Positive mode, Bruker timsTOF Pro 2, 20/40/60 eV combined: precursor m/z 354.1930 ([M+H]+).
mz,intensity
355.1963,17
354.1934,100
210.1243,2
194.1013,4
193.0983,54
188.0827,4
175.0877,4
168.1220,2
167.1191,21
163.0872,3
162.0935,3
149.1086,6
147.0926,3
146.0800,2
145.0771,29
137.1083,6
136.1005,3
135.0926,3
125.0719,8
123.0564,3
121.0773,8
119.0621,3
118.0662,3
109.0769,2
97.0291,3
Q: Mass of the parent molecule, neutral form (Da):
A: 353.1852
Q: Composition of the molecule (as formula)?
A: C19H23N5O2
Q: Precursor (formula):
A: C19H24N5O2+
Q: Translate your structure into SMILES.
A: CCn1ccnc1C1OCCC1C(=O)NCc1nc2cc(C)ccc2[nH]1
